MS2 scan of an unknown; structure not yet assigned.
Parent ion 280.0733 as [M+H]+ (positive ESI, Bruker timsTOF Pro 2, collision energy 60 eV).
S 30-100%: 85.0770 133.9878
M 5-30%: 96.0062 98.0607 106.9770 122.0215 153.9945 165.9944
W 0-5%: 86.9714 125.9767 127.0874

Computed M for [M+H]+: 280.0733 - 1.0073 = 279.0660
Filtering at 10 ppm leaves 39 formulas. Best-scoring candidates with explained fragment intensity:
C10H12F3N3OS +2.5 ppm, 100%
C8H15ClN5O2P +3.0 ppm, 99%
C7H11ClFN7O2 +4.8 ppm, 95%
C10H10ClN7O +8.9 ppm, 99%
C9H10N7O2P +9.5 ppm, 97%
Fragment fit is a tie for C10H12F3N3OS and C10H10ClN7O. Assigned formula C10H12F3N3OS (+2.5 ppm, RDBE 5).
Consistent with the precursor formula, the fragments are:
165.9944 C5H3F3NS+, loss of C5H10N2O
153.9945 C4H3F3NS+, loss of C6H10N2O
127.0874 C6H11N2O+, loss of C4H2F3NS
98.0607 C5H8NO+, loss of C5H5F3N2S
85.0770 C4H9N2+, loss of C6H4F3NOS
Pretty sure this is O=C1CCN(Cc2nc(C(F)(F)F)cs2)CCN1 - formula checks out as C10H12F3N3OS.
